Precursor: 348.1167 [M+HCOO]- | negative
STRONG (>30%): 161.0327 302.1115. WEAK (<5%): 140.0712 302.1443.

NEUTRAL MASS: 303.1195
CANDIDATE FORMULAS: C9H23FN3O3PS (+1.1 ppm), C13H16F3N3O2 (-3.2 ppm), C19H14FN3 (+4.4 ppm), C12H22N3O2PS (+4.8 ppm); 18 CHNOPSFCl formulas within 5 ppm
FORMULA: C13H16F3N3O2
NEUTRAL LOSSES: CH2O2 (formic acid from the adduct) to 302.1115
SMILES: O=C(Nc1ccc(C(F)(F)F)nc1)NC1(CO)CCCC1
NAME: 3-[1-(hydroxymethyl)cyclopentyl]-1-[6-(trifluoromethyl)pyridin-3-yl]urea
INSTRUMENT: Orbitrap ID-X
COLLISION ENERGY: 15% (normalized)
